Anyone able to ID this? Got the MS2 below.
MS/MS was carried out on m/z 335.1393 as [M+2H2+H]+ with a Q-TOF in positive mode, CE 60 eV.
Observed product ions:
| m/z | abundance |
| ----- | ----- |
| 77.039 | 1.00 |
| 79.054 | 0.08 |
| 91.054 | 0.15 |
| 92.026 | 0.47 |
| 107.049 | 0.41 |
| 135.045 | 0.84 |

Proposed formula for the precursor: C15H20ClN6O+. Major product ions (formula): 79.054 C6H7+; 77.039 C6H5+. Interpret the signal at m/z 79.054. C6H7+. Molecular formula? C15H15ClN6O. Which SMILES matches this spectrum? CC(C)n1nccc1NC(=O)c1cn(-c2ccccc2Cl)nn1.
